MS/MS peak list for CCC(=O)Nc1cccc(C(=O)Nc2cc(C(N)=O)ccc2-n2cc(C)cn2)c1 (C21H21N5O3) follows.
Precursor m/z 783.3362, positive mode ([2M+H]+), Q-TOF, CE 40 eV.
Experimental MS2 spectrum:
* 176.071 -> 82 "C10H10NO2+"
* 200.083 -> 5 "C11H10N3O+"
* 336.146 -> 4 "C18H18N5O2+"
* 374.161 -> 2 "C21H20N5O2+"
* 375.146 -> 25 "C21H19N4O3+"
* 392.173 -> 100 "C21H22N5O3+"
CCS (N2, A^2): 269.0
